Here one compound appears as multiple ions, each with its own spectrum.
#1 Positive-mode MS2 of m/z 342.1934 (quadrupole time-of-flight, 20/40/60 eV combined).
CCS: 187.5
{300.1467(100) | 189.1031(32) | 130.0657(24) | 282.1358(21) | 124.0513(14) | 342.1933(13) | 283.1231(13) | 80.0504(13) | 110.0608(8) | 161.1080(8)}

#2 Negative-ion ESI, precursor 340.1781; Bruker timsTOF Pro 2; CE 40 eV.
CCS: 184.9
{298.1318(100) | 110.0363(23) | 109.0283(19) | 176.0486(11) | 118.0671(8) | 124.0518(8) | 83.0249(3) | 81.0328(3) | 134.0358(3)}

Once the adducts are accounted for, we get 341.1861 from 342.1934 as [M+H]+, 341.1854 from 340.1781 as [M-H]-.
FORMULA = C18H23N5O2
FRAGMENTS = from the [M-H]- precursor, 298.1318 C15H16N5O2-, 124.0518 C5H6N3O-, 118.0671 C8H8N-, 110.0363 C4H4N3O-, 81.0328 C5H5O-
SMILES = CC(C)Oc1nccnc1NCC1CC(=O)N(C)C1c1ccncc1
